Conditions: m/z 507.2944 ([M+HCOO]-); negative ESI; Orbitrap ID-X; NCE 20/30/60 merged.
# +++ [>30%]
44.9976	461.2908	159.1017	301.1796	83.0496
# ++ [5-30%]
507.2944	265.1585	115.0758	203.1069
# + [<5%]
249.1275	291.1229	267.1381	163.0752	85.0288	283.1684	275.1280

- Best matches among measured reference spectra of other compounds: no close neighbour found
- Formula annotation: C27H42O6
- Give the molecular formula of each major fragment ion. 461.2908 C27H41O6-, 301.1796 C19H25O3-, 159.1017 C8H15O3-
- What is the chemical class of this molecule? Steroids and steroid derivatives
- Structure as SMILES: CC(C)(O)CCC(O)C(C)(O)C1CC=C2C3=C(CCC21C)C1(C)CC(O)C(O)CC1C(=O)C3
- Proposed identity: Podecdysone B
- Name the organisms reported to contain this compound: Niedenzuella multiglandulosa
